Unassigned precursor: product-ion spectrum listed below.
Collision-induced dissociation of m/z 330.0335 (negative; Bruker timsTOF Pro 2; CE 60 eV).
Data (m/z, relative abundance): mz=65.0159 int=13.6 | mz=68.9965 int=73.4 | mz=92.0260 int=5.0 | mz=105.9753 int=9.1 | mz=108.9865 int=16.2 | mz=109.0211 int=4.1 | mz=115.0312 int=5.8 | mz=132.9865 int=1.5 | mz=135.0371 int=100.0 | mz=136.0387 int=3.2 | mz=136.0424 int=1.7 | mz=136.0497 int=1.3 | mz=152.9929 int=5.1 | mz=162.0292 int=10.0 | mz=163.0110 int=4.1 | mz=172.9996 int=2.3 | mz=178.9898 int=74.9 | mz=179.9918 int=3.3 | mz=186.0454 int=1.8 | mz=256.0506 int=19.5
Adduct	[M-H]-
Neutral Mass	331.0402
Fragments	178.9898 C5H2F3N2S-; 108.9865 C4HN2S-; 68.9965 CF3-
Formula	C13H9F4N3OS
Rdbe	9
Smiles	c1ccc(F)cc1NC(=O)CSc1nccc(C(F)(F)F)n1
Name	N-(3-fluorophenyl)-2-{[4-(trifluoromethyl)pyrimidin-2-yl]sulfanyl}acetamide
